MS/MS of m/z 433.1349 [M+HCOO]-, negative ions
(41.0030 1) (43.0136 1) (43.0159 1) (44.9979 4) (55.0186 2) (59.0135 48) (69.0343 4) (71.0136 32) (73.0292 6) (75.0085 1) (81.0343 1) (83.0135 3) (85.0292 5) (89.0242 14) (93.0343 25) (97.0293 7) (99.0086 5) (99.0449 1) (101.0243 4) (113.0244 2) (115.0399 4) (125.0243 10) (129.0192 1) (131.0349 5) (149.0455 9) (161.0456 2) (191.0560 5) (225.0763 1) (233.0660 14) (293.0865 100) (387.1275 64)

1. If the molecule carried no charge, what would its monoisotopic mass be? 388.1369
2. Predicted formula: C17H24O10
3. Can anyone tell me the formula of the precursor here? C18H25O12-
4. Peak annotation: 387.1275 C17H23O10-, 293.0865 C11H17O9-, 59.0135 C2H3O2-
5. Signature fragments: 59.0135 = acetate or sugar cross-ring ion
6. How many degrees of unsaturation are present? 6
7. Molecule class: Carbohydrates and carbohydrate conjugates
8. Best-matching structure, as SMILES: OCC1(O)COC(OCC2OC(Oc3ccccc3)C(O)C(O)C2O)C1O
9. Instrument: Orbitrap ID-X
10. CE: merged NCE 15/20/60
